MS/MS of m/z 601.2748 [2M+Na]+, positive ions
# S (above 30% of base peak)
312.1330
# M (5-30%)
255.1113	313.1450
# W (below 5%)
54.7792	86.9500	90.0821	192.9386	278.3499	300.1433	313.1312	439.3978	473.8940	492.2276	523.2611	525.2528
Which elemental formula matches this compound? C15H19N3O3. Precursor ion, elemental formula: C30H38N6NaO6+. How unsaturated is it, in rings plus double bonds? 8. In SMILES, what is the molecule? CN1CC(NCc2ccc3c(c2)oc(=O)n3C)CCC1=O. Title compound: 3-methyl-6-{[(1-methyl-6-oxopiperidin-3-yl)amino]methyl}-2,3-dihydro-1,3-benzoxazol-2-one. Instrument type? Bruker timsTOF Pro 2. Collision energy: 60 eV. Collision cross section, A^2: 280.5.
